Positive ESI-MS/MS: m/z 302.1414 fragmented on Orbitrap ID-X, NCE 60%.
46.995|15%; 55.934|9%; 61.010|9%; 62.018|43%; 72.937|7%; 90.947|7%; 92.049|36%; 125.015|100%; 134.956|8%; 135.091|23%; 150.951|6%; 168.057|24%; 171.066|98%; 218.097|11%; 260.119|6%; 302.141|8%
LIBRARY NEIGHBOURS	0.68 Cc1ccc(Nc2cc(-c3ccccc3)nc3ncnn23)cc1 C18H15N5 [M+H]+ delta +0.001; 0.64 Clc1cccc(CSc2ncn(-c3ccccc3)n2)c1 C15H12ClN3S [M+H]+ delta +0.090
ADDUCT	[M+H]+
FORMULA	C17H20ClN3
PRECURSOR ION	C17H21ClN3+
SMILES	Clc1cccc(CN2CCN(Cc3cccnc3)CC2)c1
NAME	1-(3-chlorobenzyl)-4-(3-pyridinylmethyl)piperazine
